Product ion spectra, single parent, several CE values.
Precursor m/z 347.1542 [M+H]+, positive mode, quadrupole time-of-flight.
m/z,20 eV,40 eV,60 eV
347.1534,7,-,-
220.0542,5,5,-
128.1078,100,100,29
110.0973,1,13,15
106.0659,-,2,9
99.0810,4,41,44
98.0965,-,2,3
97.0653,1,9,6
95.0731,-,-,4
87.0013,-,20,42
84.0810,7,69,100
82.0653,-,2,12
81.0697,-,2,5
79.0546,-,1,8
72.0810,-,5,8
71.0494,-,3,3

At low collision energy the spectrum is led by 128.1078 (C7H14NO+); at high energy, 84.0810 (C5H10N+) takes over.
{"fragments": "128.1078 C7H14NO+, 110.0973 C7H12N+, 99.0810 C6H11O+, 87.0013 C2H3N2S+, 84.0810 C5H10N+, 82.0653 C5H8N+", "formula": "C17H22N4O2S", "smiles": "C1CCOC1C(C)NCc1nnc(C(=O)Nc2ccc(C)cc2)s1", "name": "N-(4-methylphenyl)-5-({[1-(oxolan-2-yl)ethyl]amino}methyl)-1,3,4-thiadiazole-2-carboxamide"}
